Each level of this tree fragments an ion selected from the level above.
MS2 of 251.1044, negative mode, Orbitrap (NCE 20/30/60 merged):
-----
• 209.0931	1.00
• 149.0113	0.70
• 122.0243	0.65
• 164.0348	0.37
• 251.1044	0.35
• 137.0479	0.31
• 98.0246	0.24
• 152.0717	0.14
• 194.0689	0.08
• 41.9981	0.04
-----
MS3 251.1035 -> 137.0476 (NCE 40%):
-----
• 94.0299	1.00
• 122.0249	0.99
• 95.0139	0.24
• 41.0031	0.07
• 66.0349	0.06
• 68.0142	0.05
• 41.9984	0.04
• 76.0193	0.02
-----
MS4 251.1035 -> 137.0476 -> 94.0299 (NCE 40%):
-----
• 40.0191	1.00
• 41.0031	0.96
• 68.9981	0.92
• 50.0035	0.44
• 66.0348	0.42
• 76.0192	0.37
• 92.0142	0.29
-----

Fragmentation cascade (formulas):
C12H15N2O4- -(C5H8NO2)-> C7H7NO2- -(C2H3O)-> C5H4NO-
{"adduct": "[M-H]-", "formula": "C12H16N2O4", "smiles": "COc1ccc(OC)c(NC(=O)CNC(C)=O)c1"}
